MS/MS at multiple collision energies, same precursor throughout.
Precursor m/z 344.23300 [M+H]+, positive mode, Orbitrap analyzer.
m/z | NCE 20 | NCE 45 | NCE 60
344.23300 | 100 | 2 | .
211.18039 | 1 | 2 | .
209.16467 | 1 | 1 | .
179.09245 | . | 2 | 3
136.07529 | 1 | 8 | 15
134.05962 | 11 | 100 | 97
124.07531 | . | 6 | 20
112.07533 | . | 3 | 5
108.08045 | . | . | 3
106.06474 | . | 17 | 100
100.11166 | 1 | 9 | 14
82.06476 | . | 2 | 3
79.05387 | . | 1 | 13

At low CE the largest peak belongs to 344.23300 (C20H30N3O2+); by high CE, 106.06474 (C7H8N+) is largest.
{"fragments": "136.07529 C8H10NO+, 134.05962 C8H8NO+, 124.07531 C7H10NO+, 106.06474 C7H8N+, 100.11166 C6H14N+, 79.05387 C6H7+", "formula": "C20H29N3O2", "smiles": "Cc1ccc(C(=O)N2CCC(C(=O)N3CCC(C)CC3)CC2)c(C)n1"}
